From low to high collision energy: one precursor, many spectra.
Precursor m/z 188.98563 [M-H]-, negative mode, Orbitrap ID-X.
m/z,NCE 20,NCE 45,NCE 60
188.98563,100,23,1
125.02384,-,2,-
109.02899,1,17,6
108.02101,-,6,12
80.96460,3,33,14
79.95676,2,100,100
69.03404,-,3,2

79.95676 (O3S-) becomes the base peak at high energy, while 188.98563 (C6H5O5S-) holds that role at low energy.
Q: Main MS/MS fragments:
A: 109.02899 C6H5O2-; 108.02101 C6H4O2-; 80.96460 HO3S-; 79.95676 O3S-
Q: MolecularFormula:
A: C6H6O5S
Q: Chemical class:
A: Benzenoids > Benzene and substituted derivatives > Benzenesulfonic acids and derivatives
Q: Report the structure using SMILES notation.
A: O=S(=O)(O)c1cc(O)ccc1O
Q: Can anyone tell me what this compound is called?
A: 2,5-Dihydroxybenzenesulfonic Acid
